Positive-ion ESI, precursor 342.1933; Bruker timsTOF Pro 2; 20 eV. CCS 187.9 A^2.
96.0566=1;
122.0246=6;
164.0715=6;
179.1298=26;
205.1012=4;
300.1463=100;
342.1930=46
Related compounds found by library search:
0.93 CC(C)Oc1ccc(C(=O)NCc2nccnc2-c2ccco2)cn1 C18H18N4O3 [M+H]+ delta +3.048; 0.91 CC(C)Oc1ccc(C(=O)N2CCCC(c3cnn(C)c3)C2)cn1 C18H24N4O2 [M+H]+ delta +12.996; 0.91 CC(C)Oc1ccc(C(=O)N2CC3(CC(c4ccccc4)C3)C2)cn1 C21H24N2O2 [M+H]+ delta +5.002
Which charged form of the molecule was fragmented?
[M+H]+
Which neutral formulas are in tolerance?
C12H29Cl2N7 (-0.4 ppm), C18H23N5O2 (+2.5 ppm), C12H25F2N5O4 (-4.2 ppm); 32 CHNOPSFCl formulas within 10 ppm
Neutral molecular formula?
C18H23N5O2
Fragment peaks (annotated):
300.1463 C15H18N5O2+, 179.1298 C9H15N4+, 164.0715 C9H10NO2+, 122.0246 C6H4NO2+
Q: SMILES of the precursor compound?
CC(C)Oc1ccc(C(=O)N2CCC(Nc3cccnn3)CC2)cn1
